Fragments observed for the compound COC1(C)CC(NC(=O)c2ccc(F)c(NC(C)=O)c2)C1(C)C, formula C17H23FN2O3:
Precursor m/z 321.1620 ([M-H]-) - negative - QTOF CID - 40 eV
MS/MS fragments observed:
229.099 100 C13H13N2O2-
201.067 79 C11H9N2O2-
132.046 57
301.157 44 C17H21N2O3-
131.038 13
269.130 8 C16H17N2O2-
271.145 3 C16H19N2O2-
174.057 2
186.044 2
Ion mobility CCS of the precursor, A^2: 184.4
